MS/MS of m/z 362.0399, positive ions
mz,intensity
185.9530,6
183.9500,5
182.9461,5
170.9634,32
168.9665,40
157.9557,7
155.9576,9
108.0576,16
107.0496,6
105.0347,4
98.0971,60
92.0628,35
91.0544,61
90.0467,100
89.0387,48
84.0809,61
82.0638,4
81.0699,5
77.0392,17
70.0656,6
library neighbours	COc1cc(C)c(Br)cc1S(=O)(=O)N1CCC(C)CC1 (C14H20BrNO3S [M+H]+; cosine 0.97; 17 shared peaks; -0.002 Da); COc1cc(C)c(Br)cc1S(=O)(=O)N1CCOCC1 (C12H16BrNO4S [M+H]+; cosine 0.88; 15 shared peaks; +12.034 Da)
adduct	[M+H]+
neutral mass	361.0347
formula	C14H20BrNO3S
fragments	91.0544 C7H7+, 90.0467 C7H6+, 84.0809 C5H10N+
diagnostic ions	84.0809 = tetrahydropyridinium (piperidine type), 77.0392 = phenyl
smiles	COc1cc(C)c(Br)cc1S(=O)(=O)N1CCCC(C)C1
name	1-(5-bromo-2-methoxy-4-methylbenzenesulfonyl)-3-methylpiperidine
instrument	Bruker timsTOF Pro 2
collision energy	60 eV
ccs	193.0
